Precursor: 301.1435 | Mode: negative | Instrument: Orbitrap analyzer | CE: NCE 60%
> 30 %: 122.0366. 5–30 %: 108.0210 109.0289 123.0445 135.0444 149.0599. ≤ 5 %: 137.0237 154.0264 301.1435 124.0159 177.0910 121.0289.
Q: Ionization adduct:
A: [M-H]-
Q: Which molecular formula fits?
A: C18H22O4
Q: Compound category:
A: Dibenzylbutane lignans
Q: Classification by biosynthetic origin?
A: Shikimates and Phenylpropanoids / Lignans / Dibenzylbutane lignans
Q: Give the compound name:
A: Masoprocol
Q: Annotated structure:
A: CC(Cc1ccc(O)c(O)c1)C(C)Cc1ccc(O)c(O)c1
